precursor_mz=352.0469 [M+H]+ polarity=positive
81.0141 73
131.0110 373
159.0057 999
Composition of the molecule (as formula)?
C16H9ClF3N3O
Which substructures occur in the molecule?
amide; benzene ring; pyrazole; aryl fluoride; aryl chloride
Translate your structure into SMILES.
O=C(Nc1ccnn1-c1ccc(Cl)cc1)c1c(F)cc(F)cc1F
Identified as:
N-[1-(4-chlorophenyl)-1H-pyrazol-5-yl]-2,4,6-trifluorobenzamide
MS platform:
Bruker timsTOF Pro 2
Collision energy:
60 eV
CCS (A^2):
174.6
